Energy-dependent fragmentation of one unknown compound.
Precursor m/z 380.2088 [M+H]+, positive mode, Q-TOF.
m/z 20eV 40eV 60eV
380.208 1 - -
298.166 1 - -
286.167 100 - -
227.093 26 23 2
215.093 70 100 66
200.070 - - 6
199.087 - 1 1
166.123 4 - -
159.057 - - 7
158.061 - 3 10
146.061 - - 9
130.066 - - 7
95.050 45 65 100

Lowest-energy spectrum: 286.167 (C15H20N5O+) on top. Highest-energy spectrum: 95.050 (C6H7O+) on top.
FORMULA: C21H25N5O2
SMILES: CC(C)N(Cc1ccc(C)o1)Cc1nnc2n(C)c(=O)c3cc(C)ccc3n12
